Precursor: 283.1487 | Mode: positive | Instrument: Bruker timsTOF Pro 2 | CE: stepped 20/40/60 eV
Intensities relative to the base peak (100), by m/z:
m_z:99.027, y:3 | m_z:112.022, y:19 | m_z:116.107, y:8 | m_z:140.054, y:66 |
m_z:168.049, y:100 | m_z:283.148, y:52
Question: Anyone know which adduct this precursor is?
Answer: [M+H]+
Question: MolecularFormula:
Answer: C14H22N2O2S
Question: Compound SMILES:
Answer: Cc1nc(CCCC(=O)N2CCC(CCO)C2)cs1
